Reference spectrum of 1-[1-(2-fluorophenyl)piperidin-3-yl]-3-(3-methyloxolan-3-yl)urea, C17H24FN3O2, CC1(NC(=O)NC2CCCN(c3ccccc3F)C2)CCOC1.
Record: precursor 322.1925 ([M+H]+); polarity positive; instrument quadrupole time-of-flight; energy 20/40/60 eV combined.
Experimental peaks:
m/z (Th)	intensity
95.030	2
122.041	14
124.057	4
136.057	6
148.056	2
150.072	10
176.088	3
178.104	100
195.130	27
221.109	24
322.193	34
CCS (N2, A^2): 173.7
